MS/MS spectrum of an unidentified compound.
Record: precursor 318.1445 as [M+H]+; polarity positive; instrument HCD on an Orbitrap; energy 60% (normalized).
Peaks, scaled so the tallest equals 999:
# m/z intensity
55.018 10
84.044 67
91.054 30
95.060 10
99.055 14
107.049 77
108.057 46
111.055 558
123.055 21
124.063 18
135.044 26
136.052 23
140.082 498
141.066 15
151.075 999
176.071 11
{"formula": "C16H19N3O4", "groups": "amide; methoxy; benzene ring; pyrimidine", "smiles": "COc1ccc(CC(=O)NCc2nc(=O)cc(C)[nH]2)cc1OC"}
